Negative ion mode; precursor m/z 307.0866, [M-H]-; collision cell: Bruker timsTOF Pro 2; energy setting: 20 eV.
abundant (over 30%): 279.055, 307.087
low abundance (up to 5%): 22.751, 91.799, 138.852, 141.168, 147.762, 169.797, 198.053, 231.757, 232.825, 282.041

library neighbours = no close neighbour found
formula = C13H16N4O3S
fragments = 279.055 C11H11N4O3S-
smiles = CCNS(=O)(=O)c1cccc(C(=O)Nc2cnn(C)c2)c1
